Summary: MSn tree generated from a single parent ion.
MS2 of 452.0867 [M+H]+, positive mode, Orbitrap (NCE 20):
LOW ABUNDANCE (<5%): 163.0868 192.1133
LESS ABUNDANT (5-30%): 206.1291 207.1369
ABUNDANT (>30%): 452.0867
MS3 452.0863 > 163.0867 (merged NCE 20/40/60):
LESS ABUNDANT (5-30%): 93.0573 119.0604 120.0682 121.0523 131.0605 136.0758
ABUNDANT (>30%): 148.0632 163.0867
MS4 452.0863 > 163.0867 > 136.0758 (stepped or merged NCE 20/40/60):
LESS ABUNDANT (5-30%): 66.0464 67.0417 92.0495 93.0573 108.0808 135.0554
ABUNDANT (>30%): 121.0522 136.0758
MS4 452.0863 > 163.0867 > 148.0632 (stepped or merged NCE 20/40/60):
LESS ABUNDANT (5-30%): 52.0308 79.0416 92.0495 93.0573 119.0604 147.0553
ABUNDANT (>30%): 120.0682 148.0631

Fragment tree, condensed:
C20H23ClN3O3S2+ -(C11H12ClNO2S2)-> C9H11N2O+ -(CHN)-> C8H10NO+
C20H23ClN3O3S2+ -(C11H12ClNO2S2)-> C9H11N2O+ -(CH3)-> C8H8N2O+
1. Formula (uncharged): C20H22ClN3O3S2
2. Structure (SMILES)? O=S(=O)(Nc1ccc(OC)c(N2CCNCC2)c1)c1sc2ccc(Cl)cc2c1C
